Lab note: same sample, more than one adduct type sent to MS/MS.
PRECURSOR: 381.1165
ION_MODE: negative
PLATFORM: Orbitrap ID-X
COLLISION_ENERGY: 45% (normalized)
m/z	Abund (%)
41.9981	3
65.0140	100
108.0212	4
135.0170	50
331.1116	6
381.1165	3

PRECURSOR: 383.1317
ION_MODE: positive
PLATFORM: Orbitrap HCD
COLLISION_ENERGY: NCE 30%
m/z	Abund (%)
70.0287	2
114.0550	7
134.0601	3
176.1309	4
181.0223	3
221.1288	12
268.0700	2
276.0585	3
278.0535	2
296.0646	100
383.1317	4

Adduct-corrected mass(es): 382.1238 from 381.1165 as [M-H]-, 382.1244 from 383.1317 as [M+H]+.
1. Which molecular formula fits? C17H17F3N4O3
2. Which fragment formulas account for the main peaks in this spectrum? from the [M+H]+ precursor, 296.0646 C13H9F3N3O2+, 221.1288 C12H17N2O2+, 176.1309 C11H16N2+, 134.0601 C8H8NO+, 114.0550 C5H8NO2+
3. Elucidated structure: Cc1c(NC(=O)c2cc(C(F)(F)F)[nH]n2)cccc1C(=O)N1CCOCC1
